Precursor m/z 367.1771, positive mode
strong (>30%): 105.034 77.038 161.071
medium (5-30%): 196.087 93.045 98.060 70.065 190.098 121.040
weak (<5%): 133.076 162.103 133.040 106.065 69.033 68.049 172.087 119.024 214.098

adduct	[M+H]+
formula	C20H22N4O3
fragments	196.087 C12H10N3+; 161.071 C9H9N2O+; 105.034 C7H5O+; 93.045 C5H5N2+; 77.038 C6H5+
diagnostic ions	105.034 = benzoyl; 77.038 = phenyl; 70.065 = pyrrolinium (proline/pyrrolidine immonium)
groups	amide; benzene ring; pyridine; pyrrolidine
smiles	CCC(=O)N1CCC(C(=O)Nc2ccc(NC(=O)c3ccccc3)nc2)C1
instrument	Bruker timsTOF Pro 2
collision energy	60 eV
ccs	194.2
